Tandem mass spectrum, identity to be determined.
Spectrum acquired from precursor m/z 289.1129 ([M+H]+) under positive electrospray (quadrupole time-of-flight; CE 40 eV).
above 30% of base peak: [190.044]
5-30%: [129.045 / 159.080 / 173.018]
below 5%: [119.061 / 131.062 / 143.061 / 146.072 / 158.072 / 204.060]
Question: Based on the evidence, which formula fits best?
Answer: C14H16N4OS
Question: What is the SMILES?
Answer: c1cccc2nc(CSCC(=O)NCC=C)nc(N)c12
